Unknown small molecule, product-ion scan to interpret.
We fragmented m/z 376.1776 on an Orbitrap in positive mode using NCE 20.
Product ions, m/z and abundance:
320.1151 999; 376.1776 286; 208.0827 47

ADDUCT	[M+H]+
NEUTRAL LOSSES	C4H8 (butene) to 320.1151
FORMULA	C18H22FN5O3
GROUPS	alcohol, benzene ring, pyrazole, pyrimidine, aryl fluoride
SMILES	CC(C)(C)n1ncc2c(=O)[nH]c(NCC(O)COc3ccc(F)cc3)nc21
